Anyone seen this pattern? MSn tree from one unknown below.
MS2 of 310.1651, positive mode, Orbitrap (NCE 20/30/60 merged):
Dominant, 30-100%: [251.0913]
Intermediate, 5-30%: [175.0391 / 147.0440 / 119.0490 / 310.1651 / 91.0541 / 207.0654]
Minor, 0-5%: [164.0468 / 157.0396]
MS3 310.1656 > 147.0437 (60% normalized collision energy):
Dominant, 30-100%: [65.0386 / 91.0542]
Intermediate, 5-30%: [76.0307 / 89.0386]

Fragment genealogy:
C16H24NO5+ -(C7H17NO3)-> C9H7O2+
ADDUCT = [M]+
FORMULA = C16H24NO5+
NP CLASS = Shikimates and Phenylpropanoids > Phenylpropanoids (C6-C3) > Cinnamic acids and derivatives
SMILES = COc1cc(C=CC(=O)OCC[N+](C)(C)C)cc(OC)c1O
NAME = sinapine iodide
